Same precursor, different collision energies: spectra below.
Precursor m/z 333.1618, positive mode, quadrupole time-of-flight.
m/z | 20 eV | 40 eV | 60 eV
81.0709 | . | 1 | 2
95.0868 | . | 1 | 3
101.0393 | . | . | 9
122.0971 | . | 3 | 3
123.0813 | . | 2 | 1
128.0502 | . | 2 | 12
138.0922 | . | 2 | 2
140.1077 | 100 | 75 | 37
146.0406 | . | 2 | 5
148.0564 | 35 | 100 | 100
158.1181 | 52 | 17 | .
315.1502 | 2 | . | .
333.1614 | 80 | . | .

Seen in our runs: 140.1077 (C8H14NO+) tops the low-energy scan, 148.0564 (C9H7FN+) tops the high-energy scan.
ADDUCT	[M+H]+
FRAGMENTS	158.1181 C8H16NO2+; 148.0564 C9H7FN+; 140.1077 C8H14NO+
FORMULA	C18H21FN2O3
SMILES	c1c(F)ccc2c(CC(=O)N3CCCCC3CCC(=O)O)c[nH]c12
NAME	3-{1-[2-(6-fluoro-1H-indol-3-yl)acetyl]piperidin-2-yl}propanoic acid
